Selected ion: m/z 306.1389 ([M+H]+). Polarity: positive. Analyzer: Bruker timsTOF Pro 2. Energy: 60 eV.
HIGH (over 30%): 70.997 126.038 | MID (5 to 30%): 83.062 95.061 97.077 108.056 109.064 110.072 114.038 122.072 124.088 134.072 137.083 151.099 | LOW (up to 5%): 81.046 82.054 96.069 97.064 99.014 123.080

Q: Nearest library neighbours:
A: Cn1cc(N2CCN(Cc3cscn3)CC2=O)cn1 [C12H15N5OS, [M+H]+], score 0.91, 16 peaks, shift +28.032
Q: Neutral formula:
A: C14H19N5OS
Q: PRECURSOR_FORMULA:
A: C14H20N5OS+
Q: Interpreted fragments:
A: 126.038 C6H8NS+; 124.088 C6H10N3+; 110.072 C5H8N3+; 108.056 C5H6N3+; 83.062 C4H7N2+
Q: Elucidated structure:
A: CCc1nc(CN2CCN(c3cnn(C)c3)C(=O)C2)cs1
